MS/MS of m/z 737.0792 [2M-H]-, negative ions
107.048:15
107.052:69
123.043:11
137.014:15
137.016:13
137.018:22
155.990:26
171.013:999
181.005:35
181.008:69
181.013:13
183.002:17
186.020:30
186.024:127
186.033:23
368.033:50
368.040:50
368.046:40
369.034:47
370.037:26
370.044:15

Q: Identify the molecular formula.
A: C16H16ClNO5S
Q: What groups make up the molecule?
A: carboxylic acid, methoxy, sulfonamide, benzene ring, aryl chloride
Q: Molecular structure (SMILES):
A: COc1ccc(S(=O)(=O)NC(Cc2ccc(Cl)cc2)C(=O)O)cc1
Q: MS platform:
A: Bruker timsTOF Pro 2
Q: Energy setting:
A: 60 eV
Q: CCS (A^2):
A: 248.8
